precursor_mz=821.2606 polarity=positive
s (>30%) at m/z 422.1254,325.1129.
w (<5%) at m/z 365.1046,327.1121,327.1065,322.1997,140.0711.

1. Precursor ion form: [2M+Na]+
2. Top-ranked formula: C19H21N5O3S
3. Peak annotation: 422.1254 C19H21N5NaO3S+
4. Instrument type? Bruker timsTOF Pro 2
5. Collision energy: 60 eV
6. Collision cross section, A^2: 273.1
